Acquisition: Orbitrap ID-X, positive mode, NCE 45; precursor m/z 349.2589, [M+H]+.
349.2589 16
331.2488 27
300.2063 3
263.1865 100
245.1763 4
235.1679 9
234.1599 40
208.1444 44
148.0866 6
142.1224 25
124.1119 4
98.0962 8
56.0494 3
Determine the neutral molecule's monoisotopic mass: 348.2525. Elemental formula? C19H32N4O2. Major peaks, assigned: 331.2488 C19H31N4O+; 263.1865 C14H23N4O+; 234.1599 C13H20N3O+; 208.1444 C11H18N3O+; 142.1224 C8H16NO+. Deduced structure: Cc1cc(N2CCC(C)(O)CC2)nc(C(C)N2CCC(C)(O)CC2)n1.
